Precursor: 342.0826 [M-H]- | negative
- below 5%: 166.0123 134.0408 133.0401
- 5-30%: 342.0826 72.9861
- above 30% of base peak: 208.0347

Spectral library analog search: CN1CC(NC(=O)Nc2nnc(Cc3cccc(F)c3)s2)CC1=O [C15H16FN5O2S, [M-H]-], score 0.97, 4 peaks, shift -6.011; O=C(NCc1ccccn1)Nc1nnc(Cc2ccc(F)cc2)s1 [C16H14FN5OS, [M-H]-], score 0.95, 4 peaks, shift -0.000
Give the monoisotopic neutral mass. 343.0903
Predicted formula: C16H14FN5OS
Write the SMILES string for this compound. O=C(NCc1ccccn1)Nc1nnc(Cc2cccc(F)c2)s1
Which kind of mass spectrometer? Bruker timsTOF Pro 2
Which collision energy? stepped 20/40/60 eV
Collision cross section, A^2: 210.0
